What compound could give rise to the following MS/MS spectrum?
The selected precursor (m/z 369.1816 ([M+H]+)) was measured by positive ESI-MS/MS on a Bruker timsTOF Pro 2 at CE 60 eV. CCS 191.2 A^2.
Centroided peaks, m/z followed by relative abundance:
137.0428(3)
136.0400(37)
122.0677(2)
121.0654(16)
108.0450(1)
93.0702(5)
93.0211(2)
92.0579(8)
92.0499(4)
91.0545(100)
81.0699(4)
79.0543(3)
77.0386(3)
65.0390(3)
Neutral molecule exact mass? 368.1736. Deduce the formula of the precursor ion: C21H25N2O4+. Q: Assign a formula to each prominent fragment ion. 136.0400 C7H6NO2+, 121.0654 C8H9O+, 93.0702 C7H9+, 92.0499 C6H6N+, 91.0545 C7H7+, 81.0699 C6H9+, 79.0543 C6H7+, 65.0390 C5H5+. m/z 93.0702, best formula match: C7H9+. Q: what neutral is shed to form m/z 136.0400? C14H19NO2. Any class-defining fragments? 77.0386 = phenyl. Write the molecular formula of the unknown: C21H24N2O4. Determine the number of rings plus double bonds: 11. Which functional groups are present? ester; amide; methoxy; benzene ring; pyridine. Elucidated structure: COC(=O)c1ccc(C(=O)NCC2(c3ccccc3OC)CCCC2)nc1.
